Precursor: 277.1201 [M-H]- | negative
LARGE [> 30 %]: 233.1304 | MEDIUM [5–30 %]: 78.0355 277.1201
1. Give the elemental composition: C14H18N2O4
2. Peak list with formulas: 233.1304 C13H17N2O2-; 78.0355 C5H4N-
3. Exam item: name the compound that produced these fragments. 6-[(2,2-dimethyloxan-4-yl)carbamoyl]pyridine-2-carboxylic acid
4. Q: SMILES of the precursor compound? C(=O)(O)c1cccc(C(=O)NC2CCOC(C)(C)C2)n1
5. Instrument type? Bruker timsTOF Pro 2
6. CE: 20/40/60 eV combined
7. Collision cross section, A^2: 176.4
